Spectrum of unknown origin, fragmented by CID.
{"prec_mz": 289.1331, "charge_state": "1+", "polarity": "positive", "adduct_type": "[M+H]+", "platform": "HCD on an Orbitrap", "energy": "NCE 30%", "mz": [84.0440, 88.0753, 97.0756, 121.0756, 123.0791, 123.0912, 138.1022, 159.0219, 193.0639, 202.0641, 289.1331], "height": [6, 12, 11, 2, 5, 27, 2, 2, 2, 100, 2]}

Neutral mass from [M+H]+: 289.1331 - 1.0073 = 288.1258 Da.
Of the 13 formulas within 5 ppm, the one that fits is C11H20N4O3S (+0.7 ppm, RDBE 4).
Can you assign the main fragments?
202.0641 C7H12N3O2S+, loss of morpholine (C4H9NO)
123.0912 C7H11N2+, loss of C4H10N2O3S
123.0791 C6H9N3+, loss of C5H12NO3S
97.0756 C5H9N2+, loss of C6H12N2O3S
88.0753 C4H10NO+, loss of C7H11N3O2S
84.0440 C4H6NO+, loss of C7H15N3O2S
What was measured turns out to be Cc1nn(C)cc1C(C)NS(=O)(=O)N1CCOCC1, i.e. C11H20N4O3S.
Exact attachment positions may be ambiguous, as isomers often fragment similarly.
